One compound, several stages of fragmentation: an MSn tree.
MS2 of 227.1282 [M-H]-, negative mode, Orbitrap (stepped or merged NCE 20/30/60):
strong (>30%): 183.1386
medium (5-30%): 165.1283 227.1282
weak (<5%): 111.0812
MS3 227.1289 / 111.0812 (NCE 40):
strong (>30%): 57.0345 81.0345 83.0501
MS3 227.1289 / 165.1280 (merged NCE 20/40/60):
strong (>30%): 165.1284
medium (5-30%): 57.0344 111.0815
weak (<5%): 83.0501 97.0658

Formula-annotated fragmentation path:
C12H19O4-, minus C5H8O3 gives C7H11O-
C12H19O4-, minus CH2O3 gives C11H17O-
{"formula": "C12H20O4", "np_class": "Fatty acids / Fatty Acids and Conjugates / Dicarboxylic acids", "name": "Traumatic acid", "smiles": "O=C(O)C=CCCCCCCCCC(=O)O", "reported_from": "Meehania urticifolia"}
